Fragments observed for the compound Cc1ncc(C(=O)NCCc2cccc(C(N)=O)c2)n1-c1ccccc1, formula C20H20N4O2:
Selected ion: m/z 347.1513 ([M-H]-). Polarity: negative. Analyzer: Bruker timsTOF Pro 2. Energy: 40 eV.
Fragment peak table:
81.046;100 / 200.083;54 / 200.088;9
CCS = 177.2
